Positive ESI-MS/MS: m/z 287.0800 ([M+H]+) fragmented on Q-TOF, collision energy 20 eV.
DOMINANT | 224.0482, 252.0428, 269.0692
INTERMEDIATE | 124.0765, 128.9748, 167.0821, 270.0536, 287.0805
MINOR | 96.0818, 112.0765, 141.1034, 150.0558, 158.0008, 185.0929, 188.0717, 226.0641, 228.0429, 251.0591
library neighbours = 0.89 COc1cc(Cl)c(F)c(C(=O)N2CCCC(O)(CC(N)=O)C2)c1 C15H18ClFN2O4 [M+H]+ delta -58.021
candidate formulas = C8H16FN2O6P (-1.0 ppm), C12H15ClN2O4 (+2.4 ppm), C10H19FO4S2 (+6.4 ppm); 45 CHNOPSFCl formulas within 10 ppm
formula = C12H15ClN2O4
smiles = C1CN(C(=O)c2ccc(Cl)o2)CC(O)(CC(N)=O)C1
